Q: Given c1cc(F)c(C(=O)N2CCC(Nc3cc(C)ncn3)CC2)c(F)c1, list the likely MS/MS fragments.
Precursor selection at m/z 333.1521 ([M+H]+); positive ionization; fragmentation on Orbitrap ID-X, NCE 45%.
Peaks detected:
large [> 30 %]: 141.0143 [C7H3F2O+] 110.0709 [C5H8N3+]
medium [5–30 %]: 122.0708 [C6H8N3+] 333.1519 [C17H19F2N4O+] 224.0879 [C12H12F2NO+]
small [≤ 5 %]: 170.0409 [C8H6F2NO+]
